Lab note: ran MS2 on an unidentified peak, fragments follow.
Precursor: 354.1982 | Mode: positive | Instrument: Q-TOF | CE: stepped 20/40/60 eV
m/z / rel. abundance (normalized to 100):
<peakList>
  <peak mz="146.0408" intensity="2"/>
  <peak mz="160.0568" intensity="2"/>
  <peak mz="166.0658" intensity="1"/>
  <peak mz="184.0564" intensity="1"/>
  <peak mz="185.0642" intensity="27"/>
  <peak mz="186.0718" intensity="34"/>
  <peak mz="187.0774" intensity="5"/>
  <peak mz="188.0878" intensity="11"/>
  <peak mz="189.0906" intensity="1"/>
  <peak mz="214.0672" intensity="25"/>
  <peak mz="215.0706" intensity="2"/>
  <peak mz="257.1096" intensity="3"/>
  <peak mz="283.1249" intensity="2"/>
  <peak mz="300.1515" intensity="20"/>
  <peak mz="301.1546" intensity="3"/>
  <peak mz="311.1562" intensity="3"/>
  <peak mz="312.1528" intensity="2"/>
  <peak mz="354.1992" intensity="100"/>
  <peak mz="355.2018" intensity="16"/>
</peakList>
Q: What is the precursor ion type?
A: [M+H]+
Q: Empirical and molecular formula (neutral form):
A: C21H24FN3O
Q: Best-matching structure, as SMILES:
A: O=C(c1cc(C2CC2)nc2ccc(F)cc12)N1CCN(CC2CC2)CC1
